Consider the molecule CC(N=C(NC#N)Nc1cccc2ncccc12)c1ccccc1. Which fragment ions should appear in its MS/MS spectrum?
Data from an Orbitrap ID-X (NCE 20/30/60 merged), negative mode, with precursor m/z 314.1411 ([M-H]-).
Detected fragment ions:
+++ [over 30%]: 41.0141 143.0609 314.1397
+ [up to 5%]: 170.0717
